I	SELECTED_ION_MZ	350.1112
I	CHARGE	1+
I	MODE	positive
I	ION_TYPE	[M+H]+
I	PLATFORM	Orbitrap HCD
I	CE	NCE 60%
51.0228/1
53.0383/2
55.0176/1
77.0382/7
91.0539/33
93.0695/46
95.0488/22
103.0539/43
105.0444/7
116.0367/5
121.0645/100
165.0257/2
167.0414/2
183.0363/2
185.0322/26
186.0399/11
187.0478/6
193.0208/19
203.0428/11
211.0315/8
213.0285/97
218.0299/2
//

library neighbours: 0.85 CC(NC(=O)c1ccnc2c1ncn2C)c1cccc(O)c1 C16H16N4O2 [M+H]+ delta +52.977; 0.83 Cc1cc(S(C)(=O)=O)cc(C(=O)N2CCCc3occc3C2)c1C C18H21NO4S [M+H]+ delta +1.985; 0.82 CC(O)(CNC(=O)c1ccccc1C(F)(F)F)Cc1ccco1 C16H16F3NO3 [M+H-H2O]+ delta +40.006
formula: C17H14F3N3O2
fragments: 121.0645 C8H9O+, 103.0539 C8H7+, 93.0695 C7H9+
diagnostic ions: 91.0539 = benzyl/tropylium; 77.0382 = phenyl
groups: amide, phenol, benzene ring, imidazole, trifluoromethyl
smiles: O=C(NCCc1ccc(O)cc1)c1ccc2nc(C(F)(F)F)[nH]c2c1
name: N-[2-(4-hydroxyphenyl)ethyl]-2-(trifluoromethyl)-1H-benzimidazole-6-carboxamide
